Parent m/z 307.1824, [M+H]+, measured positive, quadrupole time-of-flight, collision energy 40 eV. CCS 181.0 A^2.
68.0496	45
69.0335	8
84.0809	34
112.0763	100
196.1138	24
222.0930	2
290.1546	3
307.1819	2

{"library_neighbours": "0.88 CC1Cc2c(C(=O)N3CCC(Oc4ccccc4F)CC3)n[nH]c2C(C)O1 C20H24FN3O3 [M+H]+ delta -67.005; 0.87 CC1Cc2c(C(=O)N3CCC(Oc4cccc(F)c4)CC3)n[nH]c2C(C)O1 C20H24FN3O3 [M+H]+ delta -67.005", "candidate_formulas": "C19H27ClO (+0.3 ppm), C17H23FN2O2 (+2.5 ppm), C7H21F3N8O2 (+3.8 ppm); 17 CHNOPSFCl formulas within 10 ppm", "formula": "C17H23FN2O2", "fragments": "112.0763 C6H10NO+; 84.0809 C5H10N+; 68.0496 C4H6N+", "diagnostic_ions": "84.0809 = tetrahydropyridinium (piperidine type)", "rdbe": "7", "smiles": "O=C(CC1CCNC1)N1CCC(Oc2cccc(F)c2)CC1"}
